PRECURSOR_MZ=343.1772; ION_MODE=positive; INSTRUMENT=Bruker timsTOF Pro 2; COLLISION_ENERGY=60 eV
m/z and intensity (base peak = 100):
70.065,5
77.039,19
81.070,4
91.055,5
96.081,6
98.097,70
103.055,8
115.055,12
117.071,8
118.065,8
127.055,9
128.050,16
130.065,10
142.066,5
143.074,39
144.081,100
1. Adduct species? [M+H]+
2. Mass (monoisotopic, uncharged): 342.1692
3. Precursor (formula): C18H23N4O3+
4. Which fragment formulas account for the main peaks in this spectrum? 118.065 C8H8N+; 98.097 C6H12N+; 77.039 C6H5+
5. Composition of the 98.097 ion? C6H12N+
6. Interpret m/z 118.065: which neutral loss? C10H15N3O3
7. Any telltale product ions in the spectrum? 77.039 = phenyl
8. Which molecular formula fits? C18H22N4O3
9. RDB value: 10
10. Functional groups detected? carboxylic acid, amide, benzene ring, piperidine
11. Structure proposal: Cc1c(CC(=O)N2CCCC(C)(C(=O)O)C2)nnn1-c1ccccc1
